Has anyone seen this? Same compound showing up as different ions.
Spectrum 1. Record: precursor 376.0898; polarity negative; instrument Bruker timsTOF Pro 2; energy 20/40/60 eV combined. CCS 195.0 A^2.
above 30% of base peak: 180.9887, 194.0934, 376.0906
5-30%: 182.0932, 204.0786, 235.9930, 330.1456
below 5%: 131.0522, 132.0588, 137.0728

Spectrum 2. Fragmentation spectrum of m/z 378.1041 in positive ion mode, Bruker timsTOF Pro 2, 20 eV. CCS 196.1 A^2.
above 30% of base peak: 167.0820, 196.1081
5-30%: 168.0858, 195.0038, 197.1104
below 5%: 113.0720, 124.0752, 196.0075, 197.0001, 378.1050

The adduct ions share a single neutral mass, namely 377.0971 from 376.0898 as [M-H]-; 377.0968 from 378.1041 as [M+H]+.
Formula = C18H20ClN3O2S
Fragments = from the [M-H]- precursor, 194.0934 C9H12N3O2-, 182.0932 C8H12N3O2-, 180.9887 C9H6ClS-, 137.0728 C7H9N2O-
Smiles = c1c(Cl)ccc2sc(CNC(=O)N3CCC4(CNC(=O)C4)C3)c(C)c12
